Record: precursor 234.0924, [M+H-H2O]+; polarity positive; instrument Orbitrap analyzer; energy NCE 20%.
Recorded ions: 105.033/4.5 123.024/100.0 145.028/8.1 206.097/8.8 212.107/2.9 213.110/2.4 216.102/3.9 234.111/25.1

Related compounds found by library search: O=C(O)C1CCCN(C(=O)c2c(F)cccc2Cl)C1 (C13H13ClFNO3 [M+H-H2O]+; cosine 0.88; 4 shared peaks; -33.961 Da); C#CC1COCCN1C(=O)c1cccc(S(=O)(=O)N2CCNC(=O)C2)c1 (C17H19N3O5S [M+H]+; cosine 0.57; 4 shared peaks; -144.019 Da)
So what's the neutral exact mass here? 251.0958
Give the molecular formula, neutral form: C13H14FNO3
Which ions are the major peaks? 206.097 C12H13FNO+, 123.024 C7H4FO+, 105.033 C7H5O+
What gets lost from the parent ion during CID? CO (carbon monoxide) to 206.097
Are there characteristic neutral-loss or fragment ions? 105.033 = benzoyl
Can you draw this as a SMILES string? O=C(O)C1CCCN(C(=O)c2ccccc2F)C1
